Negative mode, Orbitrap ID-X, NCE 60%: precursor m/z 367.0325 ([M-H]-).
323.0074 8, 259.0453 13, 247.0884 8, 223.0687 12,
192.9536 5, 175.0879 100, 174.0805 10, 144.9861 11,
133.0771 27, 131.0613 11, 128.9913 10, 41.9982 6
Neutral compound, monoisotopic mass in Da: 368.0398
Candidate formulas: C16H14ClFN2O3S (0.0 ppm), C25H8N2S (-2.8 ppm), C11H8F4N4O6 (+4.8 ppm); 95 CHNOPSFCl formulas within 5 ppm
Candidate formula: C16H14ClFN2O3S
Write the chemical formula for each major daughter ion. 323.0074 C14H9ClFN2O2S-; 192.9536 C6H3ClFO2S-; 175.0879 C10H11N2O-; 133.0771 C8H9N2-; 131.0613 C8H7N2-; 128.9913 C6H3ClF-; 41.9982 CNO-
Are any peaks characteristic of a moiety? 41.9982 = cyanate
Functional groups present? amide, aniline nitrogen, sulfonamide, benzene ring, aryl fluoride, aryl chloride
Output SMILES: CC(=O)N1Cc2ccc(NS(=O)(=O)c3cc(F)cc(Cl)c3)cc2C1
